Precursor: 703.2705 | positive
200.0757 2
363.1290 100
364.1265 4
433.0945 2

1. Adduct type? [2M+Na]+
2. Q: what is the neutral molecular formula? C17H19F3N2O2
3. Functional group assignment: amide; benzene ring; pyrrolidine; trifluoromethyl
4. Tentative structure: Cc1ccccc1C1(C(=O)N2CC(C(N)=O)C(C(F)(F)F)C2)CC1
5. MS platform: Bruker timsTOF Pro 2
6. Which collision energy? 20/40/60 eV combined
7. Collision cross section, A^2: 255.8
